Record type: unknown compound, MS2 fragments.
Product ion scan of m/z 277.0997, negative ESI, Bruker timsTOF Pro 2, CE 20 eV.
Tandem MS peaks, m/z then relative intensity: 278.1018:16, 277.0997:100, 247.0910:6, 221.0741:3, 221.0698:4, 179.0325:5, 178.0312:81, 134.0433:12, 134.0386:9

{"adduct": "[M-H]-", "formula": "C14H15FN2O3", "rdbe": "8", "smiles": "O=C(c1cc2cc(F)ccc2[nH]1)N1CCOC(CO)C1"}
